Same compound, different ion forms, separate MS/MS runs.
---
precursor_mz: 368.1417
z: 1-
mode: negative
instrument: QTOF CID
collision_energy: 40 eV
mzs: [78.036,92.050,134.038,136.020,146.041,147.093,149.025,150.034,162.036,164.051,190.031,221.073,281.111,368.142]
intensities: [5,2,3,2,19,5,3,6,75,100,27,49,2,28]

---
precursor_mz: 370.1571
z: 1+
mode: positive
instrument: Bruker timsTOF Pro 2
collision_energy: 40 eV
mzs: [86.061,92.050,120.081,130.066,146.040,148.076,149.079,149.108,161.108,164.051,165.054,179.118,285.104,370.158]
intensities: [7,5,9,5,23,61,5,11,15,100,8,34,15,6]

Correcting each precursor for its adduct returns 369.1490 from 368.1417 as [M-H]-, 369.1498 from 370.1571 as [M+H]+.
FORMULA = C20H20FN3O3
FRAGMENTS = from the [M+H]+ precursor, 285.104 C16H14FN2O2+; 179.118 C10H15N2O+; 164.051 C9H7FNO+; 148.076 C9H10NO+; 146.040 C9H5FN+
SMILES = c1(F)ccc2c(c1)NC(=O)CC2C(=O)N(C)C1CCOC1c1cccnc1
